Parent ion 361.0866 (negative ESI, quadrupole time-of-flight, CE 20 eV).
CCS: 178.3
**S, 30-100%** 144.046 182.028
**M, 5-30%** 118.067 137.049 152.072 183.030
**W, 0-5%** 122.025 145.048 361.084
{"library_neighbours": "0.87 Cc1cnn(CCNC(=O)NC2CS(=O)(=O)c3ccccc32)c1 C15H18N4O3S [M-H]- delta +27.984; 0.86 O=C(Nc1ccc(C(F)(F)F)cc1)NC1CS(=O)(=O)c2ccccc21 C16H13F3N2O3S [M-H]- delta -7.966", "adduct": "[M-H]-", "candidate_formulas": "C17H18N2O5S (+0.6 ppm), C18H14N6OS (-3.0 ppm), C18H19O6P (+5.4 ppm), C11H18ClF3N4O4 (-8.3 ppm), C14H22N2O5S2 (-8.7 ppm); 125 CHNOPSFCl formulas within 10 ppm", "formula": "C17H18N2O5S", "fragments": "182.028 C8H8NO2S-, 152.072 C8H10NO2-, 144.046 C9H6NO-, 137.049 C7H7NO2-, 118.067 C8H8N-", "rdbe": "10", "name": "1-(3,4-dimethoxyphenyl)-3-(1,1-dioxo-2,3-dihydro-1lambda6-benzothiophen-3-yl)urea", "smiles": "O=S1(=O)CC(NC(=O)Nc2ccc(OC)c(OC)c2)c2ccccc21"}
